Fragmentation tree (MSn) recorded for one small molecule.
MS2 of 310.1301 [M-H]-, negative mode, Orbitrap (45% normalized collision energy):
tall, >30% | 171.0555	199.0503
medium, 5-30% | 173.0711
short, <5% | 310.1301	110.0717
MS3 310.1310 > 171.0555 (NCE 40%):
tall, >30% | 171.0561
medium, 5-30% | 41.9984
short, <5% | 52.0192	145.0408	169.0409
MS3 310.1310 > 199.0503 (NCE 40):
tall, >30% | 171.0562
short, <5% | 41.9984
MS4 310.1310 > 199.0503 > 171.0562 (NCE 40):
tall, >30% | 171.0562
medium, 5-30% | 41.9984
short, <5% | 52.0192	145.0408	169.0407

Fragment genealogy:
C16H16N5O2- -(C6H9N3O)-> C10H7N2O-
C16H16N5O2- -(C5H9N3)-> C11H7N2O2- -(CO)-> C10H7N2O-
Write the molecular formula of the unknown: C16H17N5O2. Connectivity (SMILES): Cc1n[nH]c(C)c1NC(=O)CCc1nc(=O)c2ccccc2[nH]1.
